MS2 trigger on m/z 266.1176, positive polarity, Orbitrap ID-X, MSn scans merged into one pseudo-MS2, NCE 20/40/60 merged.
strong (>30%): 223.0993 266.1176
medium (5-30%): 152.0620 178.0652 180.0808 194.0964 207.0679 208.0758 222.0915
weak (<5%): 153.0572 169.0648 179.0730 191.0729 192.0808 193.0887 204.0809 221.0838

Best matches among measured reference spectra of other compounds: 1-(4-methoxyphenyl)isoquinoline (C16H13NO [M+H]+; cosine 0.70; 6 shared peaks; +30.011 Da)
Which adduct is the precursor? [M+H]+
Monoisotopic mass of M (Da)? 265.1103
Which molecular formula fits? C17H15NO2
Which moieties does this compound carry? phenol, methoxy, benzene ring, pyridine
What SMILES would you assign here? COc1ccc2c(-c3ccc(O)c(C)c3)ccnc2c1
